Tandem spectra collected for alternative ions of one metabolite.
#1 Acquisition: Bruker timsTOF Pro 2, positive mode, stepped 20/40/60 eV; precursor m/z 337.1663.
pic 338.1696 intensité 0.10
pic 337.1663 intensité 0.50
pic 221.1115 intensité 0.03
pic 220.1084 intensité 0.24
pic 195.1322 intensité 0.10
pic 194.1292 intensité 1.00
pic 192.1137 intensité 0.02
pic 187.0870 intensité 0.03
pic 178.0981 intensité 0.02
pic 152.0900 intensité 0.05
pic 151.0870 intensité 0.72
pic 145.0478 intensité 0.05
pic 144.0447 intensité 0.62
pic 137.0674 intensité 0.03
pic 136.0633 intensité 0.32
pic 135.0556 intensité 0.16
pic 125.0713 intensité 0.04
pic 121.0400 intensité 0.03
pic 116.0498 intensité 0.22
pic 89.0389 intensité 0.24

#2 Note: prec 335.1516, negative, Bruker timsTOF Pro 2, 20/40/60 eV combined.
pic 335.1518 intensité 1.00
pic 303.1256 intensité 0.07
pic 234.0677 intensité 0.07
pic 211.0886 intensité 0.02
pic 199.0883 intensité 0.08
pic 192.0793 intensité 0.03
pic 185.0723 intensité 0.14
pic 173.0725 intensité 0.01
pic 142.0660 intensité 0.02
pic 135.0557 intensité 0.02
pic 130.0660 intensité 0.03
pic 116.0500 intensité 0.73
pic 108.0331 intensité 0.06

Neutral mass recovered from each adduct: 336.1590 from 337.1663 as [M+H]+, 336.1589 from 335.1516 as [M-H]-.
Write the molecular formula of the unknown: C19H20N4O2
Identify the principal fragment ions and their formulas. from the [M+H]+ precursor, 220.1084 C11H14N3O2+; 194.1292 C10H16N3O+; 151.0870 C8H11N2O+; 144.0447 C9H6NO+; 136.0633 C7H8N2O+
Putative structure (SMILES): N1(C(=O)c2cc3ccccc3[nH]2)CCN(c2ncccc2OC)CC1
